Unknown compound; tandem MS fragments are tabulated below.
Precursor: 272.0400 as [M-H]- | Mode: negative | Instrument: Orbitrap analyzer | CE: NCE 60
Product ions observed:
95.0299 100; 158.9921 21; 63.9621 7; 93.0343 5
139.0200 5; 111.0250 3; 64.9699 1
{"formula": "C11H12FNO4S", "smiles": "O=C(O)C1CCCN1S(=O)(=O)c1ccc(F)cc1", "name": "1-[(4-fluorophenyl)sulfonyl]-2-pyrrolidinecarboxylic acid"}
